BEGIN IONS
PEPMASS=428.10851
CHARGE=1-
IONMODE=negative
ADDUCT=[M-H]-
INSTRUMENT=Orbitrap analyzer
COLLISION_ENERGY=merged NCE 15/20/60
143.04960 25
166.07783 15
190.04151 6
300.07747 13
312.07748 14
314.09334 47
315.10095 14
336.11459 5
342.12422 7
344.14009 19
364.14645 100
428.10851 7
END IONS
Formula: C21H20FN3O4S
Smiles: CCOc1ccc2ccccc2c1C(=O)Nc1cc2c(cc1F)N(C)S(=O)(=O)N2C
